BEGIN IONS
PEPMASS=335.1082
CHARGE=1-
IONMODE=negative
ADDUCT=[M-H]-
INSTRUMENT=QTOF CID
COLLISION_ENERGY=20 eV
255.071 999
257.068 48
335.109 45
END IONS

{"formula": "C16H18ClFN4O", "precursor_ion": "C16H17ClFN4O-", "fragments": "255.071 C12H13ClFN2O-", "groups": "amide; tertiary amine; benzene ring; piperidine; imidazole; aryl fluoride; aryl chloride", "smiles": "O=C(Nc1ccc(F)c(Cl)c1)C1CCN(Cc2ncc[nH]2)CC1"}
